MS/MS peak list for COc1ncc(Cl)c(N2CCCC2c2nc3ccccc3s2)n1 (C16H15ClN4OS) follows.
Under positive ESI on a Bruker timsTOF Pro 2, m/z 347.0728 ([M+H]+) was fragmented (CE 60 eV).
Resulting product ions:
Ion m/z: 109.011; 136.022; 143.001; 148.022; 149.029; 154.066; 155.073; 160.026; 172.025; 173.030; 186.038; 188.053
RA: 7; 3; 12; 11; 5; 7; 5; 3; 4; 100; 26; 15
